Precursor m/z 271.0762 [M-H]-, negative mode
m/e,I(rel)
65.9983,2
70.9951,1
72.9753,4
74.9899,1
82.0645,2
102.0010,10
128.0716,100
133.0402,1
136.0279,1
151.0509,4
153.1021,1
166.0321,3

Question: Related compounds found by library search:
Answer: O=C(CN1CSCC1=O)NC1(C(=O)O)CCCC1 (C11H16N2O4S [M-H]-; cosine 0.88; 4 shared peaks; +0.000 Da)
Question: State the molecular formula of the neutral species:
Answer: C11H16N2O4S
Question: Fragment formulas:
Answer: 166.0321 C8H8NOS-; 151.0509 C7H7N2O2-; 128.0716 C6H10NO2-; 102.0010 C3H4NOS-; 72.9753 C2HOS-
Question: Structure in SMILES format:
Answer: O=C(O)C1(C)CCCN1C(=O)CN1CSCC1=O
Question: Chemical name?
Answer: 2-methyl-1-[2-(4-oxo-1,3-thiazolidin-3-yl)acetyl]pyrrolidine-2-carboxylic acid
Question: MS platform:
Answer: Bruker timsTOF Pro 2
Question: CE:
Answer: 60 eV
Question: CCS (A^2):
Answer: 161.1
